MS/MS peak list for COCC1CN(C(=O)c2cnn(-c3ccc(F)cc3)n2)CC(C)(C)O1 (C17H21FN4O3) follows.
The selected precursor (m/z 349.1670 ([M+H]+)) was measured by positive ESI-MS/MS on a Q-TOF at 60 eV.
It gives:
83.030, 210
84.082, 27
95.030, 87
107.030, 417
108.028, 82
134.041, 563
135.037, 683
162.048, 22
190.042, 999
